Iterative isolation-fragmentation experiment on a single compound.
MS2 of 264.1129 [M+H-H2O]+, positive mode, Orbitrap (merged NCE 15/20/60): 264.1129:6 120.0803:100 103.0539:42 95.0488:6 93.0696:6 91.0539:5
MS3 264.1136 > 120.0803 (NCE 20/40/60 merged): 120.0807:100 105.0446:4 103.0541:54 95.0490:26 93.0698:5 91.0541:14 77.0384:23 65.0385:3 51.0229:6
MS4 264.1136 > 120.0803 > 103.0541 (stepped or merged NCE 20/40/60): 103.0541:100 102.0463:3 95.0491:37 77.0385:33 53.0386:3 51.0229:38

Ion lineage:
C16H14N3O+ -(C8H4N2O)-> C8H10N+ -(H3N)-> C8H7+
1. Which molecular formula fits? C16H15N3O2
2. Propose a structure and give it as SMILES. c1cc(C#N)ccc1NC(=O)NCC(O)c1ccccc1
